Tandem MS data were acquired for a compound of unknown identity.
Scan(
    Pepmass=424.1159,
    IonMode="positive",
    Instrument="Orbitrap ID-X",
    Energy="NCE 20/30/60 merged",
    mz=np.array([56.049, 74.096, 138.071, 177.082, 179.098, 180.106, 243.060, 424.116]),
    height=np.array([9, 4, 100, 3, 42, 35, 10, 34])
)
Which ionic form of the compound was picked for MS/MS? [M+H]+. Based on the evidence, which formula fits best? C19H22FN3O3S2. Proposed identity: 1-(2-{[4-(2-FLUOROPHENYL)PIPERAZIN-1-YL]SULFONYL}-4H,5H,6H,7H-THIENO[3,2-C]PYRIDIN-5-YL)ETHAN-1-ONE. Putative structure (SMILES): CC(=O)N1CCc2sc(S(=O)(=O)N3CCN(c4ccccc4F)CC3)cc2C1.
